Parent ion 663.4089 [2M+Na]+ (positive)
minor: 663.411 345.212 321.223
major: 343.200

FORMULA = C18H28N2O3
FRAGMENTS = 343.200 C18H28N2NaO3+
INSTRUMENT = Bruker timsTOF Pro 2
COLLISION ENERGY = 20 eV
CCS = 252.8
